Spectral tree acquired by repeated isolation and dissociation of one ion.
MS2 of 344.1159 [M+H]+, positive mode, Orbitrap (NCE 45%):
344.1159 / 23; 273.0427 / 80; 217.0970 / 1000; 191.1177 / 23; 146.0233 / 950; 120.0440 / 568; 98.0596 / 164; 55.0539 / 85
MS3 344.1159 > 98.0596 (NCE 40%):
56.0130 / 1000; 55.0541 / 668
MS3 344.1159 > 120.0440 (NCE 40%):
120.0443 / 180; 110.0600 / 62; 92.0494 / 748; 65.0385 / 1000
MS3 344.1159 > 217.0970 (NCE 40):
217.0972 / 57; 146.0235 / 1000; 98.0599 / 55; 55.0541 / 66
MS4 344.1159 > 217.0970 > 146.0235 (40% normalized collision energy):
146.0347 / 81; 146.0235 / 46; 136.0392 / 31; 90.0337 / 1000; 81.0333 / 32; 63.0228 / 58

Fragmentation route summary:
C18H19ClN3O2+ -(C13H11ClN2O)-> C5H8NO+
C18H19ClN3O2+ -(C11H13ClN2O)-> C7H6NO+
C18H19ClN3O2+ -(C6H6ClN)-> C12H13N2O2+ -(C4H9N)-> C8H4NO2+
{"formula": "C18H18ClN3O2", "smiles": "O=C(Nc1ccc(C(=O)N2CCCC2)cc1)Nc1cccc(Cl)c1"}
